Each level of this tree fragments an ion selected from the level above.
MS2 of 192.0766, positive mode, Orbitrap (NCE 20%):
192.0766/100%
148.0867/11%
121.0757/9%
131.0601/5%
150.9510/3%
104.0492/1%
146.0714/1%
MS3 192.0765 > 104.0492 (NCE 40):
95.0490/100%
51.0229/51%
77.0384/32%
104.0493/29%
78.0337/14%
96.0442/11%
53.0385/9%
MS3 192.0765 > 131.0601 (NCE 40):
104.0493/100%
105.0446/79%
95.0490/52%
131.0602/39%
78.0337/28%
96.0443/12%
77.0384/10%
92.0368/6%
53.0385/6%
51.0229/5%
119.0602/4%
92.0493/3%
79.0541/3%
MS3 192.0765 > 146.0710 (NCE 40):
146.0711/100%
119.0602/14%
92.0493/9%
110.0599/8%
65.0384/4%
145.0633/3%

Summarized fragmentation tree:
C9H10N3O2+ -(CH3NO2)-> C8H7N2+
C9H10N3O2+ -(CH2O2)-> C8H8N3+
Which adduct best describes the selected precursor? [M+H]+. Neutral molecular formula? C9H9N3O2. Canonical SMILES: c12ncc(C)cc1cn(CC(=O)O)n2.
